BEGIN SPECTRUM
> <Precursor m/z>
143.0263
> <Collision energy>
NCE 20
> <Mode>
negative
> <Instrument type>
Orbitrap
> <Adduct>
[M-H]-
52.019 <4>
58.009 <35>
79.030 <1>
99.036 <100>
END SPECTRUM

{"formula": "C5H5FN2O2", "rdbe": "4", "smiles": "Cc1[nH]nc(C(=O)O)c1F"}
